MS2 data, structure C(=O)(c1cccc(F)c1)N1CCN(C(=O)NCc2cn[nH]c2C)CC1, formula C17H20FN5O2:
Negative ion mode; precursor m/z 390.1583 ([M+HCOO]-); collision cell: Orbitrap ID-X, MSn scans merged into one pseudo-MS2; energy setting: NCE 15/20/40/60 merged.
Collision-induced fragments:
Tall (>30%): 44.998
Medium (5-30%): 41.998 93.046 250.099 301.147 344.152
Short (<5%): 111.056 207.094
